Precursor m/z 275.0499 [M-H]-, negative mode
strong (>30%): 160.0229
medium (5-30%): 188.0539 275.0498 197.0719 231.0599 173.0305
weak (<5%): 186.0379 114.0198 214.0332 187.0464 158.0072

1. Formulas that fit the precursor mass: C13H12N2O3S (+1.1 ppm), C8H15F3N2OS2 (-2.2 ppm), C14H5FN6 (+4.4 ppm), C13H9FN2O4 (+9.2 ppm); 50 CHNOPSFCl formulas within 10 ppm
2. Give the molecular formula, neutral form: C13H12N2O3S
3. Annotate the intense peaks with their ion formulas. 231.0599 C12H11N2OS-, 214.0332 C12H8NOS-, 160.0229 C9H6NS-, 114.0198 C4H4NO3-
4. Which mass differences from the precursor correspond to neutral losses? CO2 (carbon dioxide) to 231.0599
5. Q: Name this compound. (2R)-2-{[5-(pyridin-3-yl)thiophen-2-yl]formamido}propanoic acid
6. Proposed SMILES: CC(NC(=O)c1ccc(-c2cccnc2)s1)C(=O)O
7. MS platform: Bruker timsTOF Pro 2
8. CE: 20/40/60 eV combined
9. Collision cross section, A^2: 169.6
